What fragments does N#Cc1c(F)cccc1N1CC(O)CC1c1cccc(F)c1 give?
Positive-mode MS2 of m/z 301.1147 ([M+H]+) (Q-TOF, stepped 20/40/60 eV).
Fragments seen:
mass = [122.041, 124.057, 134.041, 146.053, 147.060, 266.079, 283.105]
relInt = [0.16, 0.15, 0.15, 0.19, 0.41, 0.31, 1.00]
ion = ["", "", "", "", "C10H8F+", "C17H10F2N+", "C17H13F2N2+"]
Collision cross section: 162.8
